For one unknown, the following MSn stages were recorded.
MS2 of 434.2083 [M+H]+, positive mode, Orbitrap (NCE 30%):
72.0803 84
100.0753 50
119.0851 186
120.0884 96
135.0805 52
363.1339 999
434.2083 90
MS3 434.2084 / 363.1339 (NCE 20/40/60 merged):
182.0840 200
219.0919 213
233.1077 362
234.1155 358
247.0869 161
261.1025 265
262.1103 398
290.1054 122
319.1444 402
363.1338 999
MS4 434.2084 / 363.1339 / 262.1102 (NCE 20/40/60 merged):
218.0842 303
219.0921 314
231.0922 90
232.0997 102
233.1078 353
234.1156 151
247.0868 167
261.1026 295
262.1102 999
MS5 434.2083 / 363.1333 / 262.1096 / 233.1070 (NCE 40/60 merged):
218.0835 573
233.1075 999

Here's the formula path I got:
C25H28N3O4+, minus C4H9N gives C21H19N2O4+, minus C4H5O3 gives C17H14N2O+, minus CHO gives C16H13N2+
FORMULA: C25H27N3O4
CLASS: Camptothecins
SMILES: CCC1(O)C(=O)OCc2c1cc1n(c2=O)Cc2c-1nc1ccccc1c2CCNC(C)C
NAME: Belotecan
